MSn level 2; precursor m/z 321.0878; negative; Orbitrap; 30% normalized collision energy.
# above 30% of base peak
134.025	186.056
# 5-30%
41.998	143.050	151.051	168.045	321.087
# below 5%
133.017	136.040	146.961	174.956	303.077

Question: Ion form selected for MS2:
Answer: [M-H]-
Question: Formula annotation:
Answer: C18H14N2O4
Question: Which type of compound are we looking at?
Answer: Naphthalenecarboxylic acids and derivatives
Question: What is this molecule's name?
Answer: Dynasore
Question: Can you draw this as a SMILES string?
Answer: O=C(NN=Cc1ccc(O)c(O)c1)c1cc2ccccc2cc1O
